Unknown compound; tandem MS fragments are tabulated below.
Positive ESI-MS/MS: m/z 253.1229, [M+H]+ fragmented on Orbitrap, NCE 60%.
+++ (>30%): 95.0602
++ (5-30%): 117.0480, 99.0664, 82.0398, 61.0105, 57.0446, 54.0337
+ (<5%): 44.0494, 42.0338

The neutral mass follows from [M+H]+ as 253.1229 - 1.0073 = 252.1156 Da.
Considering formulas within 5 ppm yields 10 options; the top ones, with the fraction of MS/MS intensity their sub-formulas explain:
C10H16N6S -0.4 ppm, 100%
C7H14F2N6O2 +3.9 ppm, 81%
C7H17FN6OS -4.9 ppm, 100%
Candidate C10H16N6S preferred (-0.4 ppm, RDBE 6); candidates such as C7H17FN6OS achieve the same coverage only with more heteroatom kinds.
Diagnostic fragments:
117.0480 C4H9N2S+, loss of C6H8N4
99.0664 C3H7N4+, loss of C7H10N2S
95.0602 C5H7N2+, loss of C5H10N4S
82.0398 C3H4N3+, loss of C7H13N3S
61.0105 C2H5S+, loss of C8H12N6
57.0446 C2H5N2+, loss of C8H12N4S
54.0337 C3H4N+, loss of C7H13N5S
44.0494 C2H6N+, loss of C8H11N5S
The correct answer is cimetidine, C10H16N6S, SMILES CN=C(NC#N)NCCSCc1nc[nH]c1C.
